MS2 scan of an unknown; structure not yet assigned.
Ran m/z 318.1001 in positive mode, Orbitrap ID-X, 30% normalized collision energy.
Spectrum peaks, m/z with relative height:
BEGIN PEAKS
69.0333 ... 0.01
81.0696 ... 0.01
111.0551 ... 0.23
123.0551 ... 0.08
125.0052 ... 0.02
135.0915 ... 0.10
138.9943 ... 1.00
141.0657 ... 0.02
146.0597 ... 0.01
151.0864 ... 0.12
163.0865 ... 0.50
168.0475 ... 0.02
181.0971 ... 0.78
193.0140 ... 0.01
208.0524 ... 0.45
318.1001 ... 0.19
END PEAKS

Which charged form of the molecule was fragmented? [M+H]+. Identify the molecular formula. C16H16ClN3O2. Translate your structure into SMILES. c1(Cl)ccccc1C(=O)N1CC(Cn2nc(C)ccc2=O)C1.
